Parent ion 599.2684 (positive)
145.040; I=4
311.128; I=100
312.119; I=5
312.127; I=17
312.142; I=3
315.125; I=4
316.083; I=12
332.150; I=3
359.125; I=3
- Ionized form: [2M+Na]+
- Neutral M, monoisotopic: 288.1386
- Candidate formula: C15H17FN4O
- Top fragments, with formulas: 311.128 C15H17FN4NaO+
- Rings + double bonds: 9
- MS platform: Bruker timsTOF Pro 2
- Collision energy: 60 eV
- CCS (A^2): 244.9
